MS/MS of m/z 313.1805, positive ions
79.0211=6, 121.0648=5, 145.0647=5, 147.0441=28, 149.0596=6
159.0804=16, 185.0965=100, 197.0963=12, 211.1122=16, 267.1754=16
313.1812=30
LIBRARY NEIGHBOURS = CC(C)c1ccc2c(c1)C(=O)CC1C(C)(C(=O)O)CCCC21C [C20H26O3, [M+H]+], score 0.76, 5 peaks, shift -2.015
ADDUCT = [M+H-H2O]+
FORMULA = C20H26O4
PRECURSOR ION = C20H25O3+
FRAGMENTS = 267.1754 C19H23O+, 211.1122 C15H15O+, 197.0963 C14H13O+, 185.0965 C13H13O+, 159.0804 C11H11O+, 149.0596 C9H9O2+, 147.0441 C9H7O2+, 121.0648 C8H9O+
NAME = 15-Hydroxy-7-oxodehydroabietic acid
SMILES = CC(C)(O)c1ccc2c(c1)C(=O)CC1C(C)(C(=O)O)CCCC21C
INSTRUMENT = Orbitrap ID-X
COLLISION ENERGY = NCE 30
